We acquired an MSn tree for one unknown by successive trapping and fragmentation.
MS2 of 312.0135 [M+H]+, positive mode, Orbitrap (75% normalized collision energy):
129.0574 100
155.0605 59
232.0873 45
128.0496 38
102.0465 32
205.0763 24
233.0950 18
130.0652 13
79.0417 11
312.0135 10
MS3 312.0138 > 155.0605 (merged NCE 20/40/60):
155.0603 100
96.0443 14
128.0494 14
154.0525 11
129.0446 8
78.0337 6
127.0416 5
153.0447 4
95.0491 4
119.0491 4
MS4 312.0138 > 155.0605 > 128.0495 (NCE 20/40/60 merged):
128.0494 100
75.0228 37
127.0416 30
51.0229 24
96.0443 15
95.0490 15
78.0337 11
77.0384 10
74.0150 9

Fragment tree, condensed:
C15H11BrN3+ -(C5H4BrN)-> C10H7N2+ -(CHN)-> C9H6N+
Q: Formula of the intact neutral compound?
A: C15H10BrN3
Q: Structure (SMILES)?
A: Brc1cc(-c2ccccn2)nc(-c2ccccn2)c1
Q: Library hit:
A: 4'-Bromo-2,2':6',2''-terpyridine
